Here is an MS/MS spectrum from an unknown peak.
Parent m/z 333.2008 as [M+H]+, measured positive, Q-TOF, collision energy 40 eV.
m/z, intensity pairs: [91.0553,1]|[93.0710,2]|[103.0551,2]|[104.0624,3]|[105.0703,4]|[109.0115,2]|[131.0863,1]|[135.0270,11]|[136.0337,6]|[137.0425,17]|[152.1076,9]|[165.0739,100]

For [M+H]+ the neutral molecule weighs 333.2008 - 1.0073 = 332.1935.
Tolerance 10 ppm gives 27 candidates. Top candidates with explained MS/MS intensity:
C16H29FN2O2S +0.4 ppm, 87%
C19H28N2OS +3.9 ppm, 95%
C11H24N8O4 +4.4 ppm, 92%
C12H25FN8S +8.5 ppm, 89%
Consensus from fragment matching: C19H28N2OS (+3.9 ppm error, RDBE 7).
Sub-formulas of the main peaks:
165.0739 C10H13S+, loss of C9H16N2O
152.1076 C9H14NO+, loss of C10H15NS
137.0425 C8H9S+, loss of C11H20N2O
136.0337 C8H8S+, loss of C11H21N2O
135.0270 C8H7S+, loss of C11H22N2O
Structure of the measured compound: 2-{8-azabicyclo[3.2.1]octan-3-yl}-N-{1-[4-(ethylsulfanyl)phenyl]ethyl}acetamide, C19H28N2OS, CCSc1ccc(C(C)NC(=O)CC2CC3CCC(C2)N3)cc1.
